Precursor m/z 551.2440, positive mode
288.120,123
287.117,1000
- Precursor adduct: [2M+Na]+
- MolecularFormula: C14H17FN2O2
- Instrument: Bruker timsTOF Pro 2
- Which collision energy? 20 eV
- CCS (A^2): 218.7
